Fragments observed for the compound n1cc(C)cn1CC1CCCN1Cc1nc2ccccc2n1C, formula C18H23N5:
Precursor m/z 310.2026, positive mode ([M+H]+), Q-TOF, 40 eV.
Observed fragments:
(96.081 100) (145.077 43) (178.135 11) (84.081 8) (228.150 4)
